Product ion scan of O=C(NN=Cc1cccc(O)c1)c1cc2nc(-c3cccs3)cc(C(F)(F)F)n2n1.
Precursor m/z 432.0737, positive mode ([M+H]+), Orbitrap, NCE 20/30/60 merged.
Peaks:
BEGIN PEAKS
65.0383,43 <C5H5+>
111.0437,59
120.0441,88 <C7H6NO+>
121.0394,30
122.0056,31
188.9979,68
199.0197,21
213.9933,27
241.0042,195
248.0089,160 <C11H4F2N3S+>
268.0154,38 <C11H5F3N3S+>
270.0310,28 <C11H7F3N3S+>
286.0261,40
295.0262,57 <C12H6F3N4S+>
296.0117,23
314.0208,999
432.0738,476 <C19H13F3N5O2S+>
END PEAKS
